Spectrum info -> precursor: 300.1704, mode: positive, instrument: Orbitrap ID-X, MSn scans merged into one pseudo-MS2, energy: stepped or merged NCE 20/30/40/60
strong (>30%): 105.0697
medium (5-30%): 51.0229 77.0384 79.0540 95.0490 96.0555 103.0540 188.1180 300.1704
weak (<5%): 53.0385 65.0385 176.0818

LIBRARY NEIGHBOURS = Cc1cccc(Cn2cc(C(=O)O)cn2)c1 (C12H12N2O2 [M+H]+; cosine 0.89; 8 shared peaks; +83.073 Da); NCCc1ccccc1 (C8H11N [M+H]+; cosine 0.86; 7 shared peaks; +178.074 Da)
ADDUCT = [M+H]+
NEUTRAL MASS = 299.1634
FORMULA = C17H21N3O2
FRAGMENTS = 188.1180 C11H14N3+; 105.0697 C8H9+; 95.0490 C6H7O+
SMILES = C1COCCC1C(=O)Nc1ccnn1Cc1cccc(C)c1
